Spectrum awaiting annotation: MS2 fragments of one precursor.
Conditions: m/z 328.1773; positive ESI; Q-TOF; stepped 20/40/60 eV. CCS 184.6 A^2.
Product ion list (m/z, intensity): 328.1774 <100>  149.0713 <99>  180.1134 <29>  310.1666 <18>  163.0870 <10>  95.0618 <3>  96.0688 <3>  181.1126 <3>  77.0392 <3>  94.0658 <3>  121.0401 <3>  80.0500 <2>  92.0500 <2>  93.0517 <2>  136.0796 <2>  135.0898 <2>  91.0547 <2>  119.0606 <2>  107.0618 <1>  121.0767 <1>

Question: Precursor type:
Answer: [M+H]+
Question: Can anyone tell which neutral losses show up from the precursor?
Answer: H2O (water) to 310.1666
Question: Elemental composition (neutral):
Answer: C17H21N5O2
Question: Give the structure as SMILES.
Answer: C1CN(c2ccc(NC(=O)c3[nH]nc4c3CCCC4)nc2)CCO1
